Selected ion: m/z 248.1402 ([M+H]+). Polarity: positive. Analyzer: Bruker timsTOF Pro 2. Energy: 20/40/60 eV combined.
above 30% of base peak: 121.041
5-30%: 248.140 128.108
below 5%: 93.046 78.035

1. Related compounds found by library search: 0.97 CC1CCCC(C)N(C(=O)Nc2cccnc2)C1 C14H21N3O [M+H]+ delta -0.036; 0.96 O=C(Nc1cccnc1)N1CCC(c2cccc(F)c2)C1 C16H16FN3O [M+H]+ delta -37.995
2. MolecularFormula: C13H17N3O2
3. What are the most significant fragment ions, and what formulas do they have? 128.108 C7H14NO+, 121.041 C6H5N2O+, 78.035 C5H4N+
4. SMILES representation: O=C(Nc1cccnc1)N1CCOCC2(CC2)C1
5. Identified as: N-(pyridin-3-yl)-5-oxa-8-azaspiro[2.6]nonane-8-carboxamide
